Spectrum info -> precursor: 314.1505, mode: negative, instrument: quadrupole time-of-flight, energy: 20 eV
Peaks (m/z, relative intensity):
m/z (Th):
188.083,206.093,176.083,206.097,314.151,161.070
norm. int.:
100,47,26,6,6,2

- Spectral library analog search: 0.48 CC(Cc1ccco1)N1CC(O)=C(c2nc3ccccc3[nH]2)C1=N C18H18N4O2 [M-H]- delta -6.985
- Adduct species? [M-H]-
- Anyone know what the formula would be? C17H21N3O3
- Functional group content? alcohol; furan; pyrazole
- Resolved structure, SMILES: Cc1cc(CNc2cc(-c3ccoc3C)nn2CCO)c(C)o1
- What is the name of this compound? 2-(5-{[(2,5-dimethylfuran-3-yl)methyl]amino}-3-(2-methylfuran-3-yl)-1H-pyrazol-1-yl)ethan-1-ol
